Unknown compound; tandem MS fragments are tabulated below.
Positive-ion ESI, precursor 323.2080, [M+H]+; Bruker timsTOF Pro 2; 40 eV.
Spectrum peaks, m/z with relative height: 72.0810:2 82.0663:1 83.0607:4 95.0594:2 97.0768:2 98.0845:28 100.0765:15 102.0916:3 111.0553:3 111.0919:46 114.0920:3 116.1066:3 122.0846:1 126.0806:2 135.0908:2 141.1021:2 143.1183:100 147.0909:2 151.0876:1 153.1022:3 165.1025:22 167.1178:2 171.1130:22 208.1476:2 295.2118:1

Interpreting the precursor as [M+H]+ gives M = 323.2080 - 1.0073, i.e. 322.2007 Da.
Entry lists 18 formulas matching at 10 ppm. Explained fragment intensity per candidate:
C16H26N4O3 +0.7 ppm, 96%
C9H26N10OS -1.4 ppm, 88%
C10H27N8O2P +3.9 ppm, 88%
C9H23FN10O2 +5.5 ppm, 89%
C12H22N10O +9.1 ppm, 88%
Going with C16H26N4O3 here - most fragments fit it, +0.7 ppm off, RDBE 6.
How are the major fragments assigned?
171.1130 C8H15N2O2+, loss of C8H12N2O
165.1025 C9H13N2O+, loss of C7H14N2O2
143.1183 C7H15N2O+, loss of C9H12N2O2
111.0919 C6H11N2+, loss of C10H16N2O3
100.0765 C5H10NO+, loss of C11H17N3O2
98.0845 C5H10N2+, loss of C11H17N2O3
83.0607 C4H7N2+, loss of C12H20N2O3
Structural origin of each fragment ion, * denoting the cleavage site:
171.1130 *CN1CCN(CCOC)C(=O)C1
165.1025 *CC1CCOC1c1nccn1C
100.0765 *CCN(*)CCOC
83.0607 *c1nccn1C
The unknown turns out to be 1-(2-methoxyethyl)-4-{[(2R,3S)-2-(1-methyl-1H-imidazol-2-yl)oxolan-3-yl]methyl}piperazin-2-one; its formula is C16H26N4O3 and its SMILES is C1(CN2CCN(CCOC)C(=O)C2)CCOC1c1nccn1C.
